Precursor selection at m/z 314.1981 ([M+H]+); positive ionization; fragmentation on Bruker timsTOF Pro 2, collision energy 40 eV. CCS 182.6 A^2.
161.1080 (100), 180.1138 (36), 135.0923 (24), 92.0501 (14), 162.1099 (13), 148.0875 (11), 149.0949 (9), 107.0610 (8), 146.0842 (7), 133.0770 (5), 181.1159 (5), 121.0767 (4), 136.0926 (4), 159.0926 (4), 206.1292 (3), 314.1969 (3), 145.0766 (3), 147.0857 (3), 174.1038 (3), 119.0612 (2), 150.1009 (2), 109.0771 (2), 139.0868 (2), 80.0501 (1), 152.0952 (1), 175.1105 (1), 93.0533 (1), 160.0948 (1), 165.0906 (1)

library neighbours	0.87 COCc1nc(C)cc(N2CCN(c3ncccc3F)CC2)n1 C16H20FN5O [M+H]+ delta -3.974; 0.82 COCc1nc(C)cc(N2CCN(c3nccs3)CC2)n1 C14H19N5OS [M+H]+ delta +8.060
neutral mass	313.1903
formula	C17H23N5O
fragments	180.1138 C9H14N3O+; 161.1080 C10H13N2+; 148.0875 C8H10N3+; 135.0923 C8H11N2+; 92.0501 C6H6N+
smiles	C1CN(c2cc(C)ccn2)CCN1c1cc(C)nc(COC)n1
